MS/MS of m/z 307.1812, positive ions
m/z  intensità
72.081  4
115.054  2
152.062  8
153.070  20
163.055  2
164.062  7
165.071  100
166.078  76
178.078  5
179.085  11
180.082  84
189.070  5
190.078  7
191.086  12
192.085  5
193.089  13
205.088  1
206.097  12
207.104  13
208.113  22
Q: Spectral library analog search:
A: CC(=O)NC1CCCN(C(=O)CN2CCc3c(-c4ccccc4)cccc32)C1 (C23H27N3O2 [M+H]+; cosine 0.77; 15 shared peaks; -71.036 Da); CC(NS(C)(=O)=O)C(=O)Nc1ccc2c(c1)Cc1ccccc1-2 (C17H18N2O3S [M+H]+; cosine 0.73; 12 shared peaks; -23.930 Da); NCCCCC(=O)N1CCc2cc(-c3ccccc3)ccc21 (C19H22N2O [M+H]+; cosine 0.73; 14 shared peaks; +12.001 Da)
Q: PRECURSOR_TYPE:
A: [M+H]+
Q: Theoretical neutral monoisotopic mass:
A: 306.1732
Q: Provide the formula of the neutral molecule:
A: C20H22N2O
Q: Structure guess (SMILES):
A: CC(Nc1ccc2c(c1)Cc1ccccc1-2)C(=O)N1CCCC1
Q: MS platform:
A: Bruker timsTOF Pro 2
Q: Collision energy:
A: 60 eV
Q: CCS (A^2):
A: 180.1
